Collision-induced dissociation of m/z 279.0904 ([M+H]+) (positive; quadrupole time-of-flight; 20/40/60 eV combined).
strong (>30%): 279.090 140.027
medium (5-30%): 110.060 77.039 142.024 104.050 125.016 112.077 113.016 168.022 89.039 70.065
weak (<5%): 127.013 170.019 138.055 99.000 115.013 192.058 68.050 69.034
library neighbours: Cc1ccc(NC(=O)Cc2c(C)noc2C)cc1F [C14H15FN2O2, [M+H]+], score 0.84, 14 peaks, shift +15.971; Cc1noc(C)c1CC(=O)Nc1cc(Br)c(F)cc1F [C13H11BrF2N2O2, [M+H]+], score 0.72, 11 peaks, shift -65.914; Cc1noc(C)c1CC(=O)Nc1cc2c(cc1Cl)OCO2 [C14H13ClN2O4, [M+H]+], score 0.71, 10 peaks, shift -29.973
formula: C14H15ClN2O2
smiles: Cc1ccc(NC(=O)Cc2c(C)noc2C)cc1Cl
